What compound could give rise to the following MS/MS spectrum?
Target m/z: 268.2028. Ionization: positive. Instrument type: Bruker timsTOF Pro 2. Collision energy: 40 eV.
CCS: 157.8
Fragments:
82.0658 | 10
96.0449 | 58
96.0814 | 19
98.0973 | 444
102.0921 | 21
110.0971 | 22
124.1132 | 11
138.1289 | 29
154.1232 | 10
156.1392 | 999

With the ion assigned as [M+H]+, the free molecule has mass 268.2028 - 1.0073 = 267.1955.
Searched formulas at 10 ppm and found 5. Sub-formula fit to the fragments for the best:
C7H25N9S +0.6 ppm, 27%
C14H25N3O2 +3.2 ppm, 100%
C7H22FN9O +8.9 ppm, 29%
Note: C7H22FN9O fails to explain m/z 156.1392, but C14H25N3O2 accounts for it as C9H18NO+.
Going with C14H25N3O2 here - most fragments fit it, +3.2 ppm off, RDBE 4.
Top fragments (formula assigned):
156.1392 C9H18NO+, loss of C5H8N2O
98.0973 C6H12N+, loss of C8H14N2O2
96.0449 C5H6NO+, loss of C9H20N2O
We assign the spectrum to 1-[4-({[(3-methyl-1,2-oxazol-5-yl)methyl]amino}methyl)piperidin-1-yl]propan-2-ol, formula C14H25N3O2, SMILES Cc1cc(CNCC2CCN(CC(C)O)CC2)on1.
